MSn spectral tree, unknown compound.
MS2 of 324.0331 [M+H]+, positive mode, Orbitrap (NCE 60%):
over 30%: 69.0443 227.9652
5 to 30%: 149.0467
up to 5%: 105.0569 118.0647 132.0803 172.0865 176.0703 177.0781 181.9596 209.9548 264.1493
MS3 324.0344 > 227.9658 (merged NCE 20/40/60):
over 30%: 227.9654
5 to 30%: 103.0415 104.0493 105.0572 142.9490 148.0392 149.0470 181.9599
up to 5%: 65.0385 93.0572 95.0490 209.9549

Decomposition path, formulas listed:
C13H15BrN3O2+ -(C5H8N2)-> C8H7BrNO2+
From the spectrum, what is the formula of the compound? C13H14BrN3O2. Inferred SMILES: O=C(O)c1cc(Br)cc(NCCCn2ccnc2)c1.
